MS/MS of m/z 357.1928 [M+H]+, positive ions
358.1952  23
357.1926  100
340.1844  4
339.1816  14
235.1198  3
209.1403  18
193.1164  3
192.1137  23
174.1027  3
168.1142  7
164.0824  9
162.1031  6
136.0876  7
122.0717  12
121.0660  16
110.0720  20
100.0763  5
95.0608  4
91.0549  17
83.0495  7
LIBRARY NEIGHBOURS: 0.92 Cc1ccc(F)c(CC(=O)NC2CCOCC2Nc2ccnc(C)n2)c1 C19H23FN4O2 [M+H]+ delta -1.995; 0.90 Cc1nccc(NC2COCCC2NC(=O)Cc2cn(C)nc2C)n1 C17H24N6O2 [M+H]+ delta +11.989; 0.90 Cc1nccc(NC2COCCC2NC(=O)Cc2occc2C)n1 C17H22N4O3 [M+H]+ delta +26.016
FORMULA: C19H24N4O3
SMILES: COc1ccccc1CC(=O)NC1CCOCC1Nc1ccnc(C)n1
INSTRUMENT: Bruker timsTOF Pro 2
COLLISION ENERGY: 20/40/60 eV combined
CCS: 187.9
